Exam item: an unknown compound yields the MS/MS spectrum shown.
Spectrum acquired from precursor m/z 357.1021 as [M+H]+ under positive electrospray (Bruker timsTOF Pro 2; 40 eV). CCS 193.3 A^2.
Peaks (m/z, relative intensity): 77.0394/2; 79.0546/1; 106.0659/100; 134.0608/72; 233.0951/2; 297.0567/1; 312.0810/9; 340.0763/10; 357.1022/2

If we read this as [M+H]+, the neutral should be 357.1021 - 1.0073 = 356.0948 Da.
Formula: C17H16N4O3S, +1.4 ppm, RDBE 12 (one of 114 candidates at 10 ppm).
Fragment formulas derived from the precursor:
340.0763 C17H14N3O3S+, loss of ammonia (H3N)
312.0810 C16H14N3O2S+, loss of formamide (or NH3 + CO) (CH3NO)
134.0608 C8H8NO+, loss of C9H9N3O2S
106.0659 C7H8N+, loss of C10H9N3O3S
Result: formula C17H16N4O3S, SMILES CS(=O)(=O)c1ccc2ncnc(NCc3ccc(C(N)=O)cc3)c2c1
